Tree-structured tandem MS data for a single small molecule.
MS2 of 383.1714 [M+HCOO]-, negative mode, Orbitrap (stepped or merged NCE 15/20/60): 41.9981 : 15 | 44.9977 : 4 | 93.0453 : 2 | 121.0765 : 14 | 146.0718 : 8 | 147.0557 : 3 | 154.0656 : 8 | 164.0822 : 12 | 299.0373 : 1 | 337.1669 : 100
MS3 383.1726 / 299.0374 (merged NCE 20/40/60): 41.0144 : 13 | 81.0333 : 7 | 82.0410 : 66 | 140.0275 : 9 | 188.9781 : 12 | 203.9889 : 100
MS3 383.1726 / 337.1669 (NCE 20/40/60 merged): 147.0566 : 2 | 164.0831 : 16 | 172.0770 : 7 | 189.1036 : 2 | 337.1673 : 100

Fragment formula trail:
C20H23N4O4-, minus CH2O2 gives C19H21N4O2-
formula: C19H22N4O2
smiles: O=C(NC(CO)Cc1c[nH]c2ccccc12)C1CCc2nccn2C1
